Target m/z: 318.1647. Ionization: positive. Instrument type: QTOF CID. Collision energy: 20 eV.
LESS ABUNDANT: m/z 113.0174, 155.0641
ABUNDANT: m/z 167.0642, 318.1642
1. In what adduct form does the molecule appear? [M+H]+
2. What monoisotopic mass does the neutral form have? 317.1562
3. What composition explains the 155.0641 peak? C7H11N2S+
4. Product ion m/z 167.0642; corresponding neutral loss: C9H13NO
5. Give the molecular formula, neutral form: C17H23N3OS
6. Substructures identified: alcohol, aniline nitrogen, benzene ring, piperidine, thiazole
7. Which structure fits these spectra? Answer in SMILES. OCCCc1cccc(NC2CCN(c3nccs3)CC2)c1
